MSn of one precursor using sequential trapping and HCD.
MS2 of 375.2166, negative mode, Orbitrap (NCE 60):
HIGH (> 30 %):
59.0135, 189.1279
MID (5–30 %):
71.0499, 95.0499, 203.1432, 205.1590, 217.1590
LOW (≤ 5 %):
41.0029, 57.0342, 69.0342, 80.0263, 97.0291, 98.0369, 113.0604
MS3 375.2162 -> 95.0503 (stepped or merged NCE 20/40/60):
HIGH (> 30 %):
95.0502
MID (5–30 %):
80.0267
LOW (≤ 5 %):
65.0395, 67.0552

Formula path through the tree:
C22H31O5- -(C16H24O4)-> C6H7O-
Adduct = [M-H]-
Formula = C22H32O5
Np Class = Terpenoids; Diterpenoids
Smiles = OC(=O)C=C(CCC1C(C)=CC(=O)C2C(C)(C)CCCC12C)COC(C)=O
Name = 16-Acetoxy-6-oxo-7,13-labdadien-15-oic acid
Reported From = Acritopappus confertus
